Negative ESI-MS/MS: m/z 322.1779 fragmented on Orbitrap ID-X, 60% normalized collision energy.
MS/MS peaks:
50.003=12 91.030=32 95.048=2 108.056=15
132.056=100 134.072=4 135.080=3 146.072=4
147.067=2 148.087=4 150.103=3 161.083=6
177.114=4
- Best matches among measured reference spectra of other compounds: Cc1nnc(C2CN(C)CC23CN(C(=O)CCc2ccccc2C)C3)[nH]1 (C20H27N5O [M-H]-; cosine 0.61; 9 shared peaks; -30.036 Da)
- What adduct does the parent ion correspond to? [M-H]-
- Neutral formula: C17H21N7
- Identify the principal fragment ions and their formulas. 132.056 C7H6N3-, 108.056 C5H6N3-, 91.030 C5H3N2-
- What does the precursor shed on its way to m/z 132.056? C10H14N4
- Assigned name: 2-methyl-6-[6-methyl-8-(5-methyl-4H-1,2,4-triazol-3-yl)-2,6-diazaspiro[3.4]octan-2-yl]pyridine-3-carbonitrile
- Structure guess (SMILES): Cc1nc(C2CN(C)CC23CN(c2ccc(C#N)c(C)n2)C3)n[nH]1
